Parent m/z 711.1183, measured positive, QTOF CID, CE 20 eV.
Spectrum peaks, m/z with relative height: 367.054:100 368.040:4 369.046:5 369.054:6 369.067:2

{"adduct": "[2M+Na]+", "neutral_mass": "344.0653", "formula": "C17H16N2O2S2"}
